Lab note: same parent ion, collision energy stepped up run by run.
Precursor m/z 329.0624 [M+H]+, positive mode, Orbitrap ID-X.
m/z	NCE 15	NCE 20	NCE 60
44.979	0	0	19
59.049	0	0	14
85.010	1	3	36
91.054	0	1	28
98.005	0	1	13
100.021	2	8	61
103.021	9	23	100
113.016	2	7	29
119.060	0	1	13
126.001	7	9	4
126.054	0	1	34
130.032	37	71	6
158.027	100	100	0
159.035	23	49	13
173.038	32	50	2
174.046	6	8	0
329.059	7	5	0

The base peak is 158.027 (C6H8NO2S+) when the collision energy is low and 103.021 (C4H7OS+) when it is high.
{"formula": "C13H16N2O4S2", "smiles": "COC(=O)C1CC(=NNS(=O)(=O)c2ccc(C)cc2)CS1"}
